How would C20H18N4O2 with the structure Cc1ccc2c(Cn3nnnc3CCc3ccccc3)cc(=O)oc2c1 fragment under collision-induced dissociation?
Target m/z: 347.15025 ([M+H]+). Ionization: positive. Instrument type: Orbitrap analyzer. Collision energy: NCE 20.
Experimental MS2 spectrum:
strong [30-100%]: 161.05963 [C10H9O2+]. medium [5-30%]: 91.05390 [C7H7+]	292.13443	319.14539. weak [0-5%]: 105.06967 [C8H9+]	117.06975 [C9H9+].
